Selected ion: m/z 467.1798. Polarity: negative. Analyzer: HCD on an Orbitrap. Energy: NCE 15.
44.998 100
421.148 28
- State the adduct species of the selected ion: [M+HCOO]-
- Formula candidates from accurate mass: C22H25F3N2O3 (-0.3 ppm), C19H32ClFN2O3S (+2.3 ppm), C16H30ClF3N2O5 (+4.9 ppm); 80 CHNOPSFCl formulas within 5 ppm
- Predicted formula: C22H25F3N2O3
- Annotation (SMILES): Cc1cc(OC2CCN(C(=O)CCc3ccc(C(F)(F)F)cc3)CC2)cc(=O)n1C
